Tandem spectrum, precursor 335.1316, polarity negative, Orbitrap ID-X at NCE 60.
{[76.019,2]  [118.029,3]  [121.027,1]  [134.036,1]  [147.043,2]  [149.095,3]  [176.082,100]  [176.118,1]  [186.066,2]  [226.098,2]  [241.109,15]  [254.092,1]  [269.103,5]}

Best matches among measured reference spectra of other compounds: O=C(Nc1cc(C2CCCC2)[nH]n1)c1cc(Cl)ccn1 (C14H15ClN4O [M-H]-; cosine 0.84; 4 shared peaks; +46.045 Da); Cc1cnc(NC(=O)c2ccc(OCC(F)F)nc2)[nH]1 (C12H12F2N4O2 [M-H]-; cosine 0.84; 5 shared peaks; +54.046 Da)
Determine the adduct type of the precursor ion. [M-H]-
Monoisotopic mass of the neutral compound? 336.1398
Determine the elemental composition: C16H18F2N4O2
Which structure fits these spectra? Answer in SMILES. O=C(Nc1cc(C2CCCC2)[nH]n1)c1ccc(OCC(F)F)nc1
